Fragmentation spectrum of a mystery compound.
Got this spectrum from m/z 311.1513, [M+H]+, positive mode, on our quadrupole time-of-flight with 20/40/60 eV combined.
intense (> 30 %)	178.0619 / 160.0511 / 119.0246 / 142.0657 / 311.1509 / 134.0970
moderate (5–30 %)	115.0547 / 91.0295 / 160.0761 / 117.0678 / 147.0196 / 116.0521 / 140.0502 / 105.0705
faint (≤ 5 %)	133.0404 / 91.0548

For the [M+H]+ case the neutral comes to 311.1513 - 1.0073 = 310.1440 Da.
10 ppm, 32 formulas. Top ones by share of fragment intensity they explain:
C14H19FN4O3 -0.3 ppm, 93%
C15H23N2O3P -2.0 ppm, 54%
C17H18N4O2 +3.4 ppm, 95%
C14H22N4O2S -7.5 ppm, 93%
C10H15FN10O +8.4 ppm, 67%
Coverage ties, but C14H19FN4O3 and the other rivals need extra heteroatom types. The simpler C17H18N4O2 is right (+3.4 ppm; RDBE 11).
Going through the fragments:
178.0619 C8H8N3O2+, loss of C9H11N
160.0511 C8H6N3O+, loss of C9H13NO
142.0657 C10H8N+, loss of C7H11N3O2
134.0970 C9H12N+, loss of C8H7N3O2
119.0246 C6H3N2O+, loss of C11H16N2O
Pretty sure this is C1CN(C(=O)Nc2cccc(C(=O)NC)n2)Cc2ccccc21 - formula checks out as C17H18N4O2.
